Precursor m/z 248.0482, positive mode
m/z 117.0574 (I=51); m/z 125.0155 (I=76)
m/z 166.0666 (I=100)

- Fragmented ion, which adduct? [M+H-H2O]+
- Formula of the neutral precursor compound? C13H12ClNO3
- What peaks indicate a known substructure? 125.0155 = chlorobenzyl
- SMILES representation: O=C(O)C1(C(=O)N2CCc3c(Cl)cccc32)CC1
- Which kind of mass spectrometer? Bruker timsTOF Pro 2
- Energy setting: 60 eV
- CCS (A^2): 152.7
